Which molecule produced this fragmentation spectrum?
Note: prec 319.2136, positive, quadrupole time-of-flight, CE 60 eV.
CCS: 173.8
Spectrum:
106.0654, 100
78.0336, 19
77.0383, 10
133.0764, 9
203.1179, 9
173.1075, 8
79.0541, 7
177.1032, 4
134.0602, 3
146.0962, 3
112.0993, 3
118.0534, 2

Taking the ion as [M+H]+, the neutral mass is 319.2136 - 1.0073 = 318.2063 Da.
The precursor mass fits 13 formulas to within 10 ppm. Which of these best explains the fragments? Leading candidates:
C10H26N10S +0.2 ppm, 80%
C17H26N4O2 +2.3 ppm, 100%
C10H23FN10O +7.2 ppm, 89%
C12H24F2N8 -9.0 ppm, 93%
Note: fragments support C17H26N4O2 best. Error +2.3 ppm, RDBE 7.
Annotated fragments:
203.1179 C12H15N2O+, loss of C5H12N2O
173.1075 C11H13N2+, loss of C6H14N2O2
133.0764 C8H9N2+, loss of C9H18N2O2
106.0654 C7H8N+, loss of C10H19N3O2
79.0541 C6H7+, loss of C11H20N4O2
78.0336 C5H4N+, loss of C12H23N3O2
77.0383 C6H5+, loss of C11H22N4O2
Structural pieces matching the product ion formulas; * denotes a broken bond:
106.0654 *c1ncccc1CC
78.0336 *c1cccnc1*
Candidate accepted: CCNC(=O)CN1CCCN(C(=O)c2ncccc2CC)CC1, C17H26N4O2.
